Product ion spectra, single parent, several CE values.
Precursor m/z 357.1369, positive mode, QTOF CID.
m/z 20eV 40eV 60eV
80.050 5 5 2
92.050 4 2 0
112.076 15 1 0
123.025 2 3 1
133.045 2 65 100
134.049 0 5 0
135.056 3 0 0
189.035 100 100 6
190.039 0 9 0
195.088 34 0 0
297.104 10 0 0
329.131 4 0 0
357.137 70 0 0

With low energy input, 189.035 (C11H6FO2+) is the prominent product ion; with high energy input, 133.045 (C9H6F+) is.
What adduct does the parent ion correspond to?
[M+H]+
Major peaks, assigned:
189.035 C11H6FO2+, 133.045 C9H6F+, 112.076 C6H10NO+
Deduce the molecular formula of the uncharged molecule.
C18H17FN4O3
Top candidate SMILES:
COC1CN(C(=O)c2ccc(-c3ccccc3F)o2)CC1c1c[nH]nn1
